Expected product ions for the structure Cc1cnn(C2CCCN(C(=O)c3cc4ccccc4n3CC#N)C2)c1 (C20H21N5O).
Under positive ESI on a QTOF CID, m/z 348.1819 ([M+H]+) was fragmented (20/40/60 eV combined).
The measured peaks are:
strong (>30%): 143.037 183.056 [C11H7N2O+] 348.182 [C20H22N5O+]
medium (5-30%): 96.081 [C6H10N+] 115.042 [C8H5N+] 128.050 [C9H6N+] 155.061 [C10H7N2+] 158.060 [C10H8NO+] 169.076 [C11H9N2+] 192.114 [C10H14N3O+] 239.118 [C15H15N2O+] 266.129 [C16H16N3O+]
weak (<5%): 110.060 [C6H8NO+]
Ion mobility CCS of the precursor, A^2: 180.4
